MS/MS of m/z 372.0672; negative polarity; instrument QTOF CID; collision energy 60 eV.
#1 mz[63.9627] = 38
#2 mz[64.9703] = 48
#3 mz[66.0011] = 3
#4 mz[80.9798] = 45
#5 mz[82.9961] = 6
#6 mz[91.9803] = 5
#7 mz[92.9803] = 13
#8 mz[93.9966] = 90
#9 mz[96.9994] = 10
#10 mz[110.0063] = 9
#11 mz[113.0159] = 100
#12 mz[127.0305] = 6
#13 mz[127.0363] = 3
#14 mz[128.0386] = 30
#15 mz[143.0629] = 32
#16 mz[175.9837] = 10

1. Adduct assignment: [M-H]-
2. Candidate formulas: C12H18F3N3O3S2 (+0.8 ppm), C16H13FN5O3P (+1.3 ppm), C15H18ClFN3O3P (-3.6 ppm), C8H20ClF3N5O2PS (+7.7 ppm); 143 CHNOPSFCl formulas within 10 ppm
3. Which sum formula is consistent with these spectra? C12H18F3N3O3S2
4. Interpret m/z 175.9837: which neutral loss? C7H11F3N2O
5. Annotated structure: CNS(=O)(=O)c1ccc(CNC(=O)C(C)N(C)CC(F)(F)F)s1
6. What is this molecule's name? 2-[methyl(2,2,2-trifluoroethyl)amino]-N-{[5-(methylsulfamoyl)thiophen-2-yl]methyl}propanamide
